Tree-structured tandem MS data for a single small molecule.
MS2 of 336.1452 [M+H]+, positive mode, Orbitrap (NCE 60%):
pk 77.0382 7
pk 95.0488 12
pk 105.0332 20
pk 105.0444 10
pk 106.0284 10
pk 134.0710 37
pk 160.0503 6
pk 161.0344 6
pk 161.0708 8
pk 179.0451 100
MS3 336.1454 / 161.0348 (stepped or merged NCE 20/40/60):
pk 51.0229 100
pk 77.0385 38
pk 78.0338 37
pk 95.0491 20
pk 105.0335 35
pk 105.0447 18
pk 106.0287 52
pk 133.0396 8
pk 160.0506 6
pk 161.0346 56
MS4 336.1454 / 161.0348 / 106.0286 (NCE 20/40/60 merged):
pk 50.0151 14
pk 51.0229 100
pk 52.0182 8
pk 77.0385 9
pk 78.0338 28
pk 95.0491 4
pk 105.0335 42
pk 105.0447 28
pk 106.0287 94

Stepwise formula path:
C18H18N5O2+, minus C10H13N3 gives C8H5N2O2+, minus C2HNO gives C6H4NO+
Q: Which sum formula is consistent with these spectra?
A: C18H17N5O2
Q: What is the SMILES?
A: CC(C)n1ncc2ccc(NC(=O)c3cc(-c4ccco4)[nH]n3)cc21
